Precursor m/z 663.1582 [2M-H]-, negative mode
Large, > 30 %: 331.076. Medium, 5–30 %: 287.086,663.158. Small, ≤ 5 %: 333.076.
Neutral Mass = 332.0831
Formula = C16H16N2O4S
Precursor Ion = C32H31N4O8S2-
Fragments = 331.076 C16H15N2O4S-, 287.086 C15H15N2O2S-
Groups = carboxylic acid; amide; benzene ring; thiazole
Smiles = O=C(O)c1csc(-c2cccc(CNC(=O)C3CCOC3)c2)n1
Instrument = Bruker timsTOF Pro 2
Collision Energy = 20 eV
Ccs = 259.3
